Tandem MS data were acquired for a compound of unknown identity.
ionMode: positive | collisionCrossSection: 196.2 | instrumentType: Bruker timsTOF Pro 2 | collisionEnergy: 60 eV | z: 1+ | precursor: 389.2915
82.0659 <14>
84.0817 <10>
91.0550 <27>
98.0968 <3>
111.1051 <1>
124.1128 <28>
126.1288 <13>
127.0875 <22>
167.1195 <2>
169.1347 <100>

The [M+H]+ assignment implies a neutral mass of 389.2915 - 1.0073 = 388.2842 Da.
A 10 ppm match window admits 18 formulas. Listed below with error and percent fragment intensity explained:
C22H36N4O2 +1.0 ppm, 100%
C19H37FN4O3 -1.9 ppm, 88%
C20H41N2O3P -3.2 ppm, 88%
C15H33FN10O +5.0 ppm, 100%
C19H40N4O2S -7.7 ppm, 88%
Tied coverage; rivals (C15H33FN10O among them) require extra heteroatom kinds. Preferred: C22H36N4O2, +1.0 ppm, RDBE 7.
Which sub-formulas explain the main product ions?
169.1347 C9H17N2O+, loss of C13H20N2O
127.0875 C6H11N2O+, loss of C16H26N2O
126.1288 C8H16N+, loss of C14H21N3O2
124.1128 C8H14N+, loss of C14H23N3O2
91.0550 C7H7+, loss of C15H30N4O2; benzyl/tropylium
84.0817 C5H10N+, loss of C17H27N3O2
82.0659 C5H8N+, loss of C17H29N3O2
The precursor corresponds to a C22H36N4O2 species with structure CCCN1CCC(CNC(=O)N(C)CC2(O)CCN(Cc3ccccc3)C2)C1.
